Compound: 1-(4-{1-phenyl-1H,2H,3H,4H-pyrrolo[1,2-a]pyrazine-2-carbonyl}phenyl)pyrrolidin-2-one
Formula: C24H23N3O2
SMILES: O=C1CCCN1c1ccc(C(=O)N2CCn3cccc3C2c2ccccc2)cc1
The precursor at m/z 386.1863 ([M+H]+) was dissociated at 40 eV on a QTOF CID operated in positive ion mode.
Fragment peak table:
281.1291(29) "C17H17N2O2+"
231.1135(87) "C13H15N2O2+"
188.0714(1000) "C11H10NO2+"
160.0767(73) "C10H10NO+"
